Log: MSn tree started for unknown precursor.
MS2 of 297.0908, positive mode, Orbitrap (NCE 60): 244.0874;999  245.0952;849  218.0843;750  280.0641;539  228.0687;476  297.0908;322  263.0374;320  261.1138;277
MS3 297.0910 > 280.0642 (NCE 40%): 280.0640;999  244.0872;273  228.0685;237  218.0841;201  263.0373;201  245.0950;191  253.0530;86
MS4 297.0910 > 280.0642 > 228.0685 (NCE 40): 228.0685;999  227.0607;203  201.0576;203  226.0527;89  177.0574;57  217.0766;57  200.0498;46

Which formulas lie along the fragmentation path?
C16H14ClN4+ -(H3N)-> C16H11ClN3+ -(ClH3N)-> C16H8N2+
adduct: [M+H]+
formula: C16H13ClN4
smiles: Nc1ccc(-c2cnc(N)c(-c3ccc(Cl)cc3)c2)cn1
